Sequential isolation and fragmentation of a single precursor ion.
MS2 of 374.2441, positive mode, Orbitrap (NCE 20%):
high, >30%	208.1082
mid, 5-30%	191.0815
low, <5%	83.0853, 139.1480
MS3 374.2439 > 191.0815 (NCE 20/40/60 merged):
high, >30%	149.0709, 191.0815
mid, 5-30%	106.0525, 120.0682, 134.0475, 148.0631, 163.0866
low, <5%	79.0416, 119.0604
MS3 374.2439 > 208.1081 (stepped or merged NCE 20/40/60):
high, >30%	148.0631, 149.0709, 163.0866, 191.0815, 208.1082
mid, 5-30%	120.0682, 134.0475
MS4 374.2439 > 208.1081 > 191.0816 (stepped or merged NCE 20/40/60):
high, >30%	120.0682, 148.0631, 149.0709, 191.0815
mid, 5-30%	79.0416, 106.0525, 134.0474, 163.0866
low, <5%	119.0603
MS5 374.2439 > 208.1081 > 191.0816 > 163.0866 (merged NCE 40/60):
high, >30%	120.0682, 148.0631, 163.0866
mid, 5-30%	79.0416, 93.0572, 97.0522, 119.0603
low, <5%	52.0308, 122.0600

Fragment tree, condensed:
C21H32N3O3+ -(C11H21NO)-> C10H11N2O2+
C21H32N3O3+ -(C11H18O)-> C10H14N3O2+ -(H3N)-> C10H11N2O2+ -(CO)-> C9H11N2O+
1. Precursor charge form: [M+H]+
2. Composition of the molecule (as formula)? C21H31N3O3
3. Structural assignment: COc1ccc2c(c1)n(CCN)c(=O)n2C(=O)C1CC(C)CCC1C(C)C
